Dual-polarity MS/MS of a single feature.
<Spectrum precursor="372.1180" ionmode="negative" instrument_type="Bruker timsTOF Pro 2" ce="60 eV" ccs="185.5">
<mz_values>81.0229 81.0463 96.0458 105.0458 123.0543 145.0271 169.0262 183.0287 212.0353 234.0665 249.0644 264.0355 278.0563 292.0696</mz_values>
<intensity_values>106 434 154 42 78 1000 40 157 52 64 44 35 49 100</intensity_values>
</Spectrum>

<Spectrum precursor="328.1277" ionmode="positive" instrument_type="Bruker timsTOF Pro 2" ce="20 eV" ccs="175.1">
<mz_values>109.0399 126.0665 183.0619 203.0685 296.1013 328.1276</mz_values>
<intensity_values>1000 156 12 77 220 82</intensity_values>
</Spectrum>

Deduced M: 327.1198 from 372.1180 as [M+HCOO]-, 327.1204 from 328.1277 as [M+H]+.
{"formula": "C15H16F3N3O2", "fragments": "from the [M+HCOO]- precursor, 292.0696 C14H9F3N3O-, 145.0271 C7H4F3-, 81.0463 C4H5N2-", "smiles": "Cn1cc(C(=O)NC(COC)c2cccc(C(F)(F)F)c2)cn1"}
